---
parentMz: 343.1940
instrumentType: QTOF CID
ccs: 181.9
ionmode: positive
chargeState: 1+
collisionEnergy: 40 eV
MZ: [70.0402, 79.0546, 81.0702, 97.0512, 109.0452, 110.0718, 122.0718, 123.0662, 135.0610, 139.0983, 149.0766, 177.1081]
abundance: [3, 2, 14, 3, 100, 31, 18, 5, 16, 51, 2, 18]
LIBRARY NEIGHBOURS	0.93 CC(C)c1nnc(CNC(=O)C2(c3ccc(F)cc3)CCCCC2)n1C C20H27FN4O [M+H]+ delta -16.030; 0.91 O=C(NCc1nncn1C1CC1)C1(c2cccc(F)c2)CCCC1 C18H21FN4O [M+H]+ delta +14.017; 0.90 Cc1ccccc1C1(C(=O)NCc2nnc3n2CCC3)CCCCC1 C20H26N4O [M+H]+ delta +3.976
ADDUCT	[M+H]+
CANDIDATE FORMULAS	C19H23FN4O (+3.3 ppm), C15H29ClF2N2O2 (-5.4 ppm), C10H27ClN8O3 (-8.0 ppm); 40 CHNOPSFCl formulas within 10 ppm
FORMULA	C19H23FN4O
PRECURSOR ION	C19H24FN4O+
DIAGNOSTIC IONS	109.0452 = fluorobenzyl
SMILES	O=C(NCc1nncn1C1CC1)C1(c2cccc(F)c2)CCCCC1
